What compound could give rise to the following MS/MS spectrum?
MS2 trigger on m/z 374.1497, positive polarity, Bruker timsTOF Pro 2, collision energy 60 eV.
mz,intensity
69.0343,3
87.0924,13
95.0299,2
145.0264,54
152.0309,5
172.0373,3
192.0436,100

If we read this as [M+H]+, the neutral should be 374.1497 - 1.0073 = 373.1424 Da.
Formula: C17H19F4N3O2, +2.9 ppm, RDBE 8 (one of 86 candidates at 10 ppm).
Reading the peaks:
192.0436 C8H6F4N+, loss of C9H14N2O2
172.0373 C8H5F3N+, loss of C9H15FN2O2
152.0309 C8H4F2N+, loss of C9H16F2N2O2
145.0264 C7H4F3+, loss of C10H16FN3O2
87.0924 C4H11N2+, loss of C13H9F4NO2
69.0343 C4H5O+, loss of C13H15F4N3O
The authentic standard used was 1-(4-cyclopropanecarbonylpiperazin-1-yl)-2-{[2-fluoro-5-(trifluoromethyl)phenyl]amino}ethan-1-one, C17H19F4N3O2, SMILES O=C(CNc1cc(C(F)(F)F)ccc1F)N1CCN(C(=O)C2CC2)CC1.
